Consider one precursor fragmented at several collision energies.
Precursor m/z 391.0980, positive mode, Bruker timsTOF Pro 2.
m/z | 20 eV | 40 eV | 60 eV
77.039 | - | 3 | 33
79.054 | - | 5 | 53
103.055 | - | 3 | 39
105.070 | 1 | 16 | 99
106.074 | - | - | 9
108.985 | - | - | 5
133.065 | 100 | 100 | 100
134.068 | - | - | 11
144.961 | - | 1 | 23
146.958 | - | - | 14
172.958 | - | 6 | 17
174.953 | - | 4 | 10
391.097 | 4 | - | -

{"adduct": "[M+H]+", "fragments": "144.961 C6H3Cl2+; 133.065 C9H9O+; 105.070 C8H9+; 103.055 C8H7+; 79.054 C6H7+; 77.039 C6H5+", "formula": "C20H20Cl2N2O2", "smiles": "C1CN(C(=O)c2ccc(Cl)c(Cl)c2)CCN1C(=O)c1ccc(CC)cc1"}
